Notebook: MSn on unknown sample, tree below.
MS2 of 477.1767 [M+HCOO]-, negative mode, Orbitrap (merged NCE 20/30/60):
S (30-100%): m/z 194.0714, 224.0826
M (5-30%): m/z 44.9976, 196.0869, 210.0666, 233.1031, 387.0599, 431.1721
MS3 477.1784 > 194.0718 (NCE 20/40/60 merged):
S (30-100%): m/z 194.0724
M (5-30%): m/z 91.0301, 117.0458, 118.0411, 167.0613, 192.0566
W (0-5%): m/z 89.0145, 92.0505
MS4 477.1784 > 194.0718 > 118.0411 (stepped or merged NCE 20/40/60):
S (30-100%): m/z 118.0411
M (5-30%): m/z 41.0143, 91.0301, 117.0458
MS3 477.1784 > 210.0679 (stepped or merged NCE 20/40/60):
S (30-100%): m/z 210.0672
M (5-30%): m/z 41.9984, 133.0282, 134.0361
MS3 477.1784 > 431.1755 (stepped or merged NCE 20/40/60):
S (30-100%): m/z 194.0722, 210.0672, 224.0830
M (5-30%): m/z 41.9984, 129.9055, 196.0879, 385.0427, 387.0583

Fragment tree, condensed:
C25H25N4O6- -(C13H17NO6)-> C12H8N3- -(C6H4)-> C6H4N3-
C25H25N4O6- -(C13H17NO5)-> C12H8N3O-
C25H25N4O6- -(CH2O2)-> C24H23N4O4-
Formula	C24H24N4O4
Smiles	COc1ccc(C(C)NC(=O)Cn2c(=O)n(-c3ccccc3)c3ncccc32)cc1OC
Name	N-[1-(3,4-DIMETHOXYPHENYL)ETHYL]-2-{2-OXO-3-PHENYL-1H,2H,3H-IMIDAZO[4,5-B]PYRIDIN-1-YL}ACETAMIDE
